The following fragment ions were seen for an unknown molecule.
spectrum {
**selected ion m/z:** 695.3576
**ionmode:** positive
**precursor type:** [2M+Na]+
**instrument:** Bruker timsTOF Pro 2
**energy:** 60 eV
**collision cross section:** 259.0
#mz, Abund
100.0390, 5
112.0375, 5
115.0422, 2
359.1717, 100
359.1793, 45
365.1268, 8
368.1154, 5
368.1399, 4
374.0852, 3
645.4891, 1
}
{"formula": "C21H24N2O2", "smiles": "N(CC1Cc2ccccc21)C(=O)NC1CCOC(c2ccccc2)C1"}
